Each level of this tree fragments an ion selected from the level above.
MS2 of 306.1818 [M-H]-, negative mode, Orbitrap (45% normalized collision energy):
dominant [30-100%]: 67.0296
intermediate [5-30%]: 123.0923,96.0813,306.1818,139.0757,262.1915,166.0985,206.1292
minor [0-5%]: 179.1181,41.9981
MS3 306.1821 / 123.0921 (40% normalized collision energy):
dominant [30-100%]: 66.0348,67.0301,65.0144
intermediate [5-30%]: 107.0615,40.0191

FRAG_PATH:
C16H24N3O3-, minus C9H13NO3 gives C7H11N2-
FORMULA: C16H25N3O3
SMILES: CC(C)(C)n1cc(C(=O)NC2(C(=O)O)CCCCCC2)cn1
